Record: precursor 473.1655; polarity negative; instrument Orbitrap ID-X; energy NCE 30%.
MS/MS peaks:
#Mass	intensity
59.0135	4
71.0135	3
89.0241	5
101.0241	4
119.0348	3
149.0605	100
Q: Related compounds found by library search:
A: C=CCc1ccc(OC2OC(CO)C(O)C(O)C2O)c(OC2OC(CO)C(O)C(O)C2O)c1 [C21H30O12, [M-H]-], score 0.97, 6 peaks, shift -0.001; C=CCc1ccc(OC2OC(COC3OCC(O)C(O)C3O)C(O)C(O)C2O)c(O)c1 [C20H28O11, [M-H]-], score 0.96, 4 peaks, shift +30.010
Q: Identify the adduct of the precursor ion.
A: [M-H]-
Q: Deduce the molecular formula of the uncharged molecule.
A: C21H30O12
Q: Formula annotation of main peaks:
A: 149.0605 C9H9O2-; 89.0241 C3H5O3-; 59.0135 C2H3O2-
Q: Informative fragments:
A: 59.0135 = acetate or sugar cross-ring ion
Q: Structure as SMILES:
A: C=CCc1ccc(OC2OC(COC3OC(CO)C(O)C(O)C3O)C(O)C(O)C2O)c(O)c1
Q: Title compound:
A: beta-D-Glucopyranoside, 2-hydroxy-4-(2-propen-1-yl)phenyl 6-O-beta-D-glucopyranosyl-
